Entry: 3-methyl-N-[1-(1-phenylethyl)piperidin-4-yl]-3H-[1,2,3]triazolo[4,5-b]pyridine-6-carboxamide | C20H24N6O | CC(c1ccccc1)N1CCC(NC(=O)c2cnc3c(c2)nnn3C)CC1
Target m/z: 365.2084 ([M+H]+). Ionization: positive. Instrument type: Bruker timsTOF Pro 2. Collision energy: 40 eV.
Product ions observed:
77.0390	5	C6H5+
79.0547	5	C6H7+
84.0811	11	C5H10N+
103.0547	6	C8H7+
105.0702	100	C8H9+
133.0401	18
161.0468	8	C7H5N4O+
178.0734	2	C7H8N5O+
261.1473	8	C12H17N6O+
